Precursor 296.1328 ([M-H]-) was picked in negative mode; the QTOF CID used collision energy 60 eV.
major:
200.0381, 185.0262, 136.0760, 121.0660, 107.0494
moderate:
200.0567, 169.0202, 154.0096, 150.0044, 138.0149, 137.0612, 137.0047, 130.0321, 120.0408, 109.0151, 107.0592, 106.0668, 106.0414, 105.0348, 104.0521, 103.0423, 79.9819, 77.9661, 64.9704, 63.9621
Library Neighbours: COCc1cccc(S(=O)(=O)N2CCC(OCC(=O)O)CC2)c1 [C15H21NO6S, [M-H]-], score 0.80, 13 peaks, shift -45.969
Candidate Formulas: C15H23NO3S (+0.7 ppm), C16H16FN5 (+3.7 ppm), C10H18F3N5O2 (-4.0 ppm), C12H22ClF2N3O (-6.3 ppm), C13H20FN5S (-7.6 ppm); 22 CHNOPSFCl formulas within 10 ppm
Formula: C15H23NO3S
Fragments: 200.0381 C8H10NO3S-; 185.0262 C8H9O3S-; 121.0660 C8H9O-; 107.0494 C7H7O-; 64.9704 HO2S-
Smiles: CCC1(CNS(=O)(=O)c2cccc(COC)c2)CCC1
Name: N-[(1-ethylcyclobutyl)methyl]-3-(methoxymethyl)benzene-1-sulfonamide
